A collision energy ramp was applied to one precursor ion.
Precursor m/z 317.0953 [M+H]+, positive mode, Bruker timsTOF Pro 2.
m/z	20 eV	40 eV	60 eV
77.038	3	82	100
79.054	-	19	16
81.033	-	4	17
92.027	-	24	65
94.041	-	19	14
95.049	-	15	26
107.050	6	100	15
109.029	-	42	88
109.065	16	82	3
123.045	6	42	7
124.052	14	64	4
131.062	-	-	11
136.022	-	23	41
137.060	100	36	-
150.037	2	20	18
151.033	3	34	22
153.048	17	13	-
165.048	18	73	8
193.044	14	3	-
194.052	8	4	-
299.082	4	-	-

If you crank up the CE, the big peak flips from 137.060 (C8H9O2+) to 77.038 (C6H5+).
- What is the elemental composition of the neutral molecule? C16H16N2O3S
- Please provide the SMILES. COc1ccc(OCC(=O)Nc2sc(C)c(C)c2C#N)cc1
